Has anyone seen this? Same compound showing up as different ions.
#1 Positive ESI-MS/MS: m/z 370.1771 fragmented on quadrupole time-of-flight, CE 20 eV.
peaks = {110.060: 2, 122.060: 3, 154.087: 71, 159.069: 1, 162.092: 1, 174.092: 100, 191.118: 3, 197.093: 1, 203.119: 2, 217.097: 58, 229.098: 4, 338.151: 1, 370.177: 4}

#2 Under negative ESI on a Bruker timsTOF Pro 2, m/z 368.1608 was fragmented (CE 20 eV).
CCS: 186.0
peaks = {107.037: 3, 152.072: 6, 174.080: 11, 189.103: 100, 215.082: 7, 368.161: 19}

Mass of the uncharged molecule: 369.1698 from 370.1771 as [M+H]+, 369.1681 from 368.1608 as [M-H]-.
{"formula": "C20H23N3O4", "fragments": "from the [M+H]+ precursor, 217.097 C12H13N2O2+; 191.118 C11H15N2O+; 174.092 C11H12NO+; 154.087 C8H12NO2+", "smiles": "COCOc1ccc(NC(=O)NCCc2c[nH]c3ccc(OC)cc23)cc1", "name": "3-[2-(5-methoxy-1H-indol-3-yl)ethyl]-1-[4-(methoxymethoxy)phenyl]urea"}
